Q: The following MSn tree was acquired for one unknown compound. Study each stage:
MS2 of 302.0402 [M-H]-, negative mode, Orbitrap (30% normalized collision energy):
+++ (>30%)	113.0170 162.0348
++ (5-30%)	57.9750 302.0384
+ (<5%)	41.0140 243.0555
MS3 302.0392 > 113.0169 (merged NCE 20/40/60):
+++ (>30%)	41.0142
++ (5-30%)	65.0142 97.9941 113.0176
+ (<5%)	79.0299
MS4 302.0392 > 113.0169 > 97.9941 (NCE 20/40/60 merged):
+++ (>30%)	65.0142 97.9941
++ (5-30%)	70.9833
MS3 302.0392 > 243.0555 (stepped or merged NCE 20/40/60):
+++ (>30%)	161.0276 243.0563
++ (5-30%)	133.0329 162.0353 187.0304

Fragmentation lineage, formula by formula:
C14H9FN3O2S- -(C10H4FNO2)-> C4H5N2S- -(CH3)-> C3H2N2S-
formula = C14H10FN3O2S
smiles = Cc1cnc(NC(=O)c2c[nH]c3c(F)cccc3c2=O)s1
